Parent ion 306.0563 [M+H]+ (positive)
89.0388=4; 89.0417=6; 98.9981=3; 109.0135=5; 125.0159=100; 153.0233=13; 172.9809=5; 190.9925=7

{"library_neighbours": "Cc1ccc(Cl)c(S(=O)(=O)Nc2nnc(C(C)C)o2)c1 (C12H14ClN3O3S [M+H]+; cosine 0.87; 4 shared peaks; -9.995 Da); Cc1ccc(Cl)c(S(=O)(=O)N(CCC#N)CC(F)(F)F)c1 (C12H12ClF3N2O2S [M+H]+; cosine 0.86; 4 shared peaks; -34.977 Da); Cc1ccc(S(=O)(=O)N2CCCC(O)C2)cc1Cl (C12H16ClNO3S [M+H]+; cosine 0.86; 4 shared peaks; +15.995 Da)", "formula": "C12H16ClNO4S", "precursor_ion": "C12H17ClNO4S+", "rdbe": "5", "smiles": "Cc1ccc(Cl)c(S(=O)(=O)NC(C(=O)O)C(C)C)c1", "instrument": "Bruker timsTOF Pro 2", "collision_energy": "40 eV", "ccs": "229.9"}
